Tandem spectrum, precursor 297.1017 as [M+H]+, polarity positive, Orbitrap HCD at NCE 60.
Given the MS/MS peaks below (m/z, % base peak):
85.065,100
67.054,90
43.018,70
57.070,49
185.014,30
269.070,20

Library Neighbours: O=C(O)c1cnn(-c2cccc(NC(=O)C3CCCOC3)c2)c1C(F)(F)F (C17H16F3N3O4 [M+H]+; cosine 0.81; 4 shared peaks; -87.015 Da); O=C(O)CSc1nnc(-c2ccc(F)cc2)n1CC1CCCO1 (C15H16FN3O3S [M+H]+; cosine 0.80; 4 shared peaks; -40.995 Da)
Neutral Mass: 296.0943
Formula: C12H16N4O3S
Smiles: CCOC(=O)c1ncn2nc(NCC3CCCO3)sc12
